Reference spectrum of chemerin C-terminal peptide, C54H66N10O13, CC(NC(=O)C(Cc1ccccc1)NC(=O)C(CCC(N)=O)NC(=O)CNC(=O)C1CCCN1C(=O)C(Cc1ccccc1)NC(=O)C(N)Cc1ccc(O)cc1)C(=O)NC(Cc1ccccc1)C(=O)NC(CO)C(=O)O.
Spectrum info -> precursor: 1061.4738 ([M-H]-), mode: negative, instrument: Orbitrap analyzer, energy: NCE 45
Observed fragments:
strong (>30%): 127.0512 166.0621 170.0935 172.0767 179.0826 [C9H11N2O2-] 217.0979 [C12H13N2O2-] 234.1246 256.1087 309.1239
medium (5-30%): 144.0777 146.0612 [C9H8NO-] 200.0715 [C12H10NO2-] 203.0824 [C11H11N2O2-] 243.1136 274.1198 [C14H16N3O3-] 291.1460 298.1517 300.1349 326.1506 [C18H20N3O3-] 445.2199
